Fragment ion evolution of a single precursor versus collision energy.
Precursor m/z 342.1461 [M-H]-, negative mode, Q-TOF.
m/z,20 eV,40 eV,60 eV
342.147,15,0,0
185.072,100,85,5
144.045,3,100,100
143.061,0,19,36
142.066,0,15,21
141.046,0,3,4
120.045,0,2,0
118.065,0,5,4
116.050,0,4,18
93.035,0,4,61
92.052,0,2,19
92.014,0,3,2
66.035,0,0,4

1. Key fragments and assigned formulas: 185.072 C11H9N2O-; 142.066 C10H8N-; 93.035 C6H5O-
2. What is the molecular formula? C18H21N3O4
3. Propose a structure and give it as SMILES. COC1CCOCC1NC(=O)Nc1ccnc(Oc2ccccc2)c1
